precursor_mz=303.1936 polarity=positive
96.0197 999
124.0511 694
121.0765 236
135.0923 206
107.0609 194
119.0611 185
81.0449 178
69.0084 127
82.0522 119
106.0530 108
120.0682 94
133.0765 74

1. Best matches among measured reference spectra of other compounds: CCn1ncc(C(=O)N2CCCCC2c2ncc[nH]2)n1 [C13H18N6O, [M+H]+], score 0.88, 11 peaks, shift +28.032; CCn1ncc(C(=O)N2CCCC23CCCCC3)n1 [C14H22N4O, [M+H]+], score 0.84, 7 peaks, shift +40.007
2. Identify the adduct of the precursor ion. [M+H]+
3. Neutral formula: C15H22N6O
4. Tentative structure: CCn1ncc(C(=O)N2CCCCC2c2nccn2CC)n1
5. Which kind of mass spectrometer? Bruker timsTOF Pro 2
6. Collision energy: 60 eV
7. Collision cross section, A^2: 172.4
